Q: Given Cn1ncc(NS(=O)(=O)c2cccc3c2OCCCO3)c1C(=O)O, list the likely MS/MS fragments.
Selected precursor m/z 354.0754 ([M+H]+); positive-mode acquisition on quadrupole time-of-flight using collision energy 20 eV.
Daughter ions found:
  96.0563/14% [C4H6N3+]
  97.0639/22%
  124.0510/51% [C5H6N3O+]
  141.0539/10%
  149.0603/6% [C9H9O2+]
  197.0271/62% [C9H9O3S+]
  213.0222/21% [C9H9O4S+]
  246.1240/14%
  272.1030/11%
  310.0860/44% [C13H16N3O4S+]
  336.0655/8% [C14H14N3O5S+]
  354.0762/100% [C14H16N3O6S+]
